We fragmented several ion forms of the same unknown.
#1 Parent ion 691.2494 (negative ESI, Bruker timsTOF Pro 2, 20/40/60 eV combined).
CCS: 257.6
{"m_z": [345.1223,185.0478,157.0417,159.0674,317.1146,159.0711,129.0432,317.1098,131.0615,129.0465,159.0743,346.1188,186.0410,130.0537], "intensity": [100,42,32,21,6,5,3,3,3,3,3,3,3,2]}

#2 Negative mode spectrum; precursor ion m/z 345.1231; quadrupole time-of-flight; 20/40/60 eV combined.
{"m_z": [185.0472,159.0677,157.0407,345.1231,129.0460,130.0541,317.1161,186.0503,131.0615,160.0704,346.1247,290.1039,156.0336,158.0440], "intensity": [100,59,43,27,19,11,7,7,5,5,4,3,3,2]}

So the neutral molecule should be 346.1283 from 691.2494 as [2M-H]-, 346.1304 from 345.1231 as [M-H]-.
{"formula": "C17H14N8O", "fragments": "from the [M-H]- precursor, 185.0472 C9H5N4O-, 159.0677 C8H7N4-, 129.0460 C8H5N2-", "smiles": "O=C(Cc1ccc(-n2cnnn2)cc1)Nc1cc(-c2ccncc2)n[nH]1"}
